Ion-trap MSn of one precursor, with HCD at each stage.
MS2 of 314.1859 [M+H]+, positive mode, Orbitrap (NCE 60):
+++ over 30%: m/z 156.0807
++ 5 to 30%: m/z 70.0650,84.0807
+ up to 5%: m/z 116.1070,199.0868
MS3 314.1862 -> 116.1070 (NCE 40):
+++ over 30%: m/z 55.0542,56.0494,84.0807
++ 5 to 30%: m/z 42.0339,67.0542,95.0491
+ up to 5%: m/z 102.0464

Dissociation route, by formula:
C18H24N3O2+ -(C12H10N2O)-> C6H14NO+
- Formula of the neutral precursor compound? C18H23N3O2
- Compound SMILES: COC1CCN(C(=O)NCCc2cccc3cccnc23)CC1
